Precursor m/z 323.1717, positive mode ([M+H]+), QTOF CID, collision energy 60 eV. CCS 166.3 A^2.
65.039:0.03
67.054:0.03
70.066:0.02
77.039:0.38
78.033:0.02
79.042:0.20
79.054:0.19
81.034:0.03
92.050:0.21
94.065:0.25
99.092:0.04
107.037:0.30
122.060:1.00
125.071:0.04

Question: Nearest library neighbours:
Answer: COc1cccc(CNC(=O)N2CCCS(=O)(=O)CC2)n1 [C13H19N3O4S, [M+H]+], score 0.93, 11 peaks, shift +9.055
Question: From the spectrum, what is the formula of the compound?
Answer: C15H22N4O4
Question: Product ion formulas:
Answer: 125.071 C6H9N2O+, 122.060 C7H8NO+, 99.092 C5H11N2+, 94.065 C6H8N+, 92.050 C6H6N+, 79.042 C5H5N+, 77.039 C6H5+
Question: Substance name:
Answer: 4-(2-methoxyacetyl)-N-[(6-methoxypyridin-2-yl)methyl]piperazine-1-carboxamide
Question: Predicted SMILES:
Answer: COCC(=O)N1CCN(C(=O)NCc2cccc(OC)n2)CC1
